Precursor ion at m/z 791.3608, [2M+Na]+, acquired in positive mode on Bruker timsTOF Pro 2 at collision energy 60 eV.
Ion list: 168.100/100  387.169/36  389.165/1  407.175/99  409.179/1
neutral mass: 384.1861
formula: C19H26F2N2O4
smiles: CN(CC1(O)CCOCC1)C(=O)NC1CCCc2cc(OC(F)F)ccc21
